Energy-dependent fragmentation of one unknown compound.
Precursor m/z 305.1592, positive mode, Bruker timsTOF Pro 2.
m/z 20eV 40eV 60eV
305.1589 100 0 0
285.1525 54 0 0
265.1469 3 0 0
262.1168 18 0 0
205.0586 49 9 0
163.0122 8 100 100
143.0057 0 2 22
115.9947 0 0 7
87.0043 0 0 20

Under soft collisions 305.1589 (C13H20F3N4O+) leads; under hard collisions 163.0122 (C5H2F3N2O+) leads.
{"adduct": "[M+H]+", "fragments": "285.1525 C13H19F2N4O+; 262.1168 C11H15F3N3O+; 205.0586 C8H8F3N2O+; 163.0122 C5H2F3N2O+; 143.0057 C5HF2N2O+", "formula": "C13H19F3N4O", "smiles": "CC(C)n1ncc(C(=O)N2CCCNCC2)c1C(F)(F)F", "name": "1-[1-(propan-2-yl)-5-(trifluoromethyl)-1H-pyrazole-4-carbonyl]-1,4-diazepane"}
